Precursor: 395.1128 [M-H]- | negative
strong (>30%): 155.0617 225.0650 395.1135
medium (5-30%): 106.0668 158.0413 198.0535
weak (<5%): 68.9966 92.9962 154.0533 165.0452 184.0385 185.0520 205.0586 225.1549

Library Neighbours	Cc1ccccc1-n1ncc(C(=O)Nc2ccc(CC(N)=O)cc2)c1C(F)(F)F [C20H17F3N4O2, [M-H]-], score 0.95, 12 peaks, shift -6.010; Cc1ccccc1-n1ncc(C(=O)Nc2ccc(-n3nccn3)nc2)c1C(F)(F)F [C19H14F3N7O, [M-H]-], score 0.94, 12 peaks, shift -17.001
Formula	C21H15F3N4O
Rdbe	15
Name	1-(2-methylphenyl)-N-(quinolin-6-yl)-5-(trifluoromethyl)-1H-pyrazole-4-carboxamide
Smiles	n1(-c2ccccc2C)ncc(C(=O)Nc2ccc3ncccc3c2)c1C(F)(F)F
Instrument	Bruker timsTOF Pro 2
Collision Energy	stepped 20/40/60 eV
Ccs	194.7
